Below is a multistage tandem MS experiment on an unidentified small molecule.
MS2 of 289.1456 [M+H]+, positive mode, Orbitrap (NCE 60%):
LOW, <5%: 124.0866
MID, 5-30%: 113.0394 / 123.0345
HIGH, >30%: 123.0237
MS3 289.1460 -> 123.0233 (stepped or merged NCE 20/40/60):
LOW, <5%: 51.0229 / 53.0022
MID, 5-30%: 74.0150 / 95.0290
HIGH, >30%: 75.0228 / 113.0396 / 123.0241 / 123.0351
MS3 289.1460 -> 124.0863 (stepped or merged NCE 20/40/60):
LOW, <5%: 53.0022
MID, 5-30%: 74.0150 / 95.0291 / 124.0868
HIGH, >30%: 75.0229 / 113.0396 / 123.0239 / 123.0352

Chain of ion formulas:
C15H18FN4O+ -(C9H8FNO)-> C6H10N3+
Elemental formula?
C15H17FN4O
Structure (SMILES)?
Cn1ccnc1N1CCN(C(=O)c2ccc(F)cc2)CC1
